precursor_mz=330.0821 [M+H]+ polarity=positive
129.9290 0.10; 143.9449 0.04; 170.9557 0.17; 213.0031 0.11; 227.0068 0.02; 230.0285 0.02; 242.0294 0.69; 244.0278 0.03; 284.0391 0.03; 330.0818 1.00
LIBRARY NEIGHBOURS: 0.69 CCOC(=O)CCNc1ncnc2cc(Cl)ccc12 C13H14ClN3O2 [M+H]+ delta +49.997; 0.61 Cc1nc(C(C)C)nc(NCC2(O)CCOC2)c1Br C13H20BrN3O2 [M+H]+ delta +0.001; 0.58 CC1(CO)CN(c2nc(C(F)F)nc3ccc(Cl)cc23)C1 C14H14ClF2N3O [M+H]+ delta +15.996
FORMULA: C13H20BrN3O2
GROUPS: alcohol; pyrimidine; aryl bromide
SMILES: CC(C)c1nc(C)c(Br)c(NCC2(CO)COC2)n1
INSTRUMENT: Bruker timsTOF Pro 2
COLLISION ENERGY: 20/40/60 eV combined
CCS: 165.9
